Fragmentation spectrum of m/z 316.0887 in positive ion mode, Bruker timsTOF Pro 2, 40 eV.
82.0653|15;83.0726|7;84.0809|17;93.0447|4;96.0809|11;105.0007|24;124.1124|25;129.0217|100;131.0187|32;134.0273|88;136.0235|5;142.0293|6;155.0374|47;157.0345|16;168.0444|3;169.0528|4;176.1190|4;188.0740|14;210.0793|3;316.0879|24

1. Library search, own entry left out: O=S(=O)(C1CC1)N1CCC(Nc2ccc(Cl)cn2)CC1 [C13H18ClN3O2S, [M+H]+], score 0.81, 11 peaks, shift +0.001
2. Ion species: [M+H]+
3. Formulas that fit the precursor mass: C13H18ClN3O2S (+1.9 ppm), C19H10FN3O (+2.0 ppm), C11H14FN5O3S (+4.1 ppm), C8H18FN5O3S2 (-6.6 ppm); 58 CHNOPSFCl formulas within 10 ppm
4. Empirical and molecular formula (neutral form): C13H18ClN3O2S
5. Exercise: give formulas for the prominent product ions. 155.0374 C7H8ClN2+; 134.0273 C4H8NO2S+; 129.0217 C5H6ClN2+; 105.0007 C3H5O2S+; 84.0809 C5H10N+
6. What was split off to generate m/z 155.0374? C6H11NO2S
7. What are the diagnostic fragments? 84.0809 = tetrahydropyridinium (piperidine type)
8. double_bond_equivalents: 6
9. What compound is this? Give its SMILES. O=S(=O)(C1CC1)N1CCC(Nc2ccncc2Cl)CC1
10. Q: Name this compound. 3-chloro-N-[1-(cyclopropanesulfonyl)piperidin-4-yl]pyridin-4-amine
